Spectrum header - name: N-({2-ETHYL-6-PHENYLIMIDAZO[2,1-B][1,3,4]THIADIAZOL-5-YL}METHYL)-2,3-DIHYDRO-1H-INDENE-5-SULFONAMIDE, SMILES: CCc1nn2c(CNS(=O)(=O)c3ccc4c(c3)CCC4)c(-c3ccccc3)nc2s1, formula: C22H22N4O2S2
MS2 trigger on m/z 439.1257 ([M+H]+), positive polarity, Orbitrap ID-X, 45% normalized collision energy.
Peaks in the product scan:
productMz = np.array([145.0760, 181.0319, 187.0324, 202.0434, 203.0511, 230.0748, 242.0746, 439.1254])
RelativeIntensity = np.array([4, 4, 20, 8, 3, 33, 100, 6])
annotation = ["", "C9H9O2S+", "", "C10H8N3S+", "", "C12H12N3S+", "C13H12N3S+", "C22H23N4O2S2+"]
